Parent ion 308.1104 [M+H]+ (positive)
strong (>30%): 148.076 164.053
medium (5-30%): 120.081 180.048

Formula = C19H17NOS
Fragments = 180.048 C9H10NOS+; 164.053 C9H10NS+; 120.081 C8H10N+
Rdbe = 12
Smiles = Cc1cccc(N(C)C(=S)Oc2ccc3ccccc3c2)c1
Name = tolnaftate
Instrument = Orbitrap ID-X
Collision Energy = NCE 20
